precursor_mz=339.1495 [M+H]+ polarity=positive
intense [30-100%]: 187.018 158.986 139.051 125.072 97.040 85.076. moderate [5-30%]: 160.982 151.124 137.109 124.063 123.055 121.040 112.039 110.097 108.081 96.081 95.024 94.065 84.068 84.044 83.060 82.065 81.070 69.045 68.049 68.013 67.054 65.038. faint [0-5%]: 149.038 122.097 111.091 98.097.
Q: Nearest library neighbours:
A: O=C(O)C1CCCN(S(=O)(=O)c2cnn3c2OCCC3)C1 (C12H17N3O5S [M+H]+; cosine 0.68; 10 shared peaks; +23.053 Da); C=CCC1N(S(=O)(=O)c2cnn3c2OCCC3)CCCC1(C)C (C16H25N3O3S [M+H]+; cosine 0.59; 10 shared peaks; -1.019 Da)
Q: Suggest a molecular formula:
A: C15H22N4O3S
Q: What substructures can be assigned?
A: tertiary amine; sulfonamide; piperazine; pyrazole
Q: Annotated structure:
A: O=S(=O)(c1cnn2c1OCCC2)N1CCN(C23CC(C2)C3)CC1
Q: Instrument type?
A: Bruker timsTOF Pro 2
Q: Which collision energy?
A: 60 eV
Q: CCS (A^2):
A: 178.2
